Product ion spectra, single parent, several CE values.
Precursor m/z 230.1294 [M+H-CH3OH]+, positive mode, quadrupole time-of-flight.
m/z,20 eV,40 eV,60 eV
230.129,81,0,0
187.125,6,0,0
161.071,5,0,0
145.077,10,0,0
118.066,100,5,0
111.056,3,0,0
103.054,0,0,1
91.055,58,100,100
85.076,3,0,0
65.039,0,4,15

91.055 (C7H7+) becomes the base peak at high energy, while 118.066 (C8H8N+) holds that role at low energy.
Give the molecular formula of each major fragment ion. 118.066 C8H8N+, 91.055 C7H7+. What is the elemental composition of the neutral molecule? C14H19N3O2. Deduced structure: COCc1ccc(CNc2nnc(C(C)C)o2)cc1.
